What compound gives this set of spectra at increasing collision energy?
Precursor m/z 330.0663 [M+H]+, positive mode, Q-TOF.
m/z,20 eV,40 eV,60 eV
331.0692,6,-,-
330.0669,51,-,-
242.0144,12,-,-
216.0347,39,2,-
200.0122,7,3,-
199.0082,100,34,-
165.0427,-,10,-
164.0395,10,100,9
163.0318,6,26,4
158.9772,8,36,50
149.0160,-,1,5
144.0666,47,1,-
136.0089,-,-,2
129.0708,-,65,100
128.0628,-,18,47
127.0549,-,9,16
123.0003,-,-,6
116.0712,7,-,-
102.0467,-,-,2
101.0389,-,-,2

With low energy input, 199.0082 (C10H9Cl2+) is the prominent product ion; with high energy input, 129.0708 (C10H9+) is.
1. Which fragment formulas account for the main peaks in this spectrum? 242.0144 C11H10Cl2NO+, 216.0347 C10H12Cl2N+, 199.0082 C10H9Cl2+, 164.0395 C10H9Cl+, 163.0318 C10H8Cl+, 158.9772 C7H5Cl2+, 144.0666 C6H10NO3+, 129.0708 C10H9+
2. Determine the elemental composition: C15H17Cl2NO3
3. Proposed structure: O=C(NCC1CC1c1ccc(Cl)cc1Cl)C1(O)CCOC1
